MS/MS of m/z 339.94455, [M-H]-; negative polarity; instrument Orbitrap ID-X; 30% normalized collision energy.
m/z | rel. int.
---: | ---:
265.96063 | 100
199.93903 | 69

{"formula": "C12H8ClN3OS3", "rdbe": "10", "smiles": "O=C(CSc1nc2cc(Cl)ccc2s1)Nc1nccs1"}
